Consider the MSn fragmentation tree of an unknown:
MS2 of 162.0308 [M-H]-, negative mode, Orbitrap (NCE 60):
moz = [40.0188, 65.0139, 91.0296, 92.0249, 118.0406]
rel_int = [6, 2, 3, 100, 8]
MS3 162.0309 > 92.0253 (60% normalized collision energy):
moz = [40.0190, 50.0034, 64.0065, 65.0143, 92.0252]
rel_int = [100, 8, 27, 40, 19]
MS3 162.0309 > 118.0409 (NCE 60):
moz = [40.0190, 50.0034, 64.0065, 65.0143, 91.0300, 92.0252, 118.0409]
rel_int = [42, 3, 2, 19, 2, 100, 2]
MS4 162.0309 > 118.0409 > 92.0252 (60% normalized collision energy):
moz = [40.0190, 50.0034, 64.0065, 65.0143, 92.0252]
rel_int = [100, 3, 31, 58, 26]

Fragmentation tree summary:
C7H4N3O2- -(CO2)-> C6H4N3- -(C2H2)-> C4H2N3-
Formula	C7H5N3O2
Smiles	O=C(O)c1cnc2nccn2c1
Name	IMIDAZO[1,2-A]PYRIMIDINE-6-CARBOXYLIC ACID
